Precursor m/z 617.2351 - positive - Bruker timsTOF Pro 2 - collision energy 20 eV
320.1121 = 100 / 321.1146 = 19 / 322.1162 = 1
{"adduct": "[2M+Na]+", "neutral_mass": "297.1226", "formula": "C15H15N5O2", "fragments": "320.1121 C15H15N5NaO2+", "rdbe": "11"}
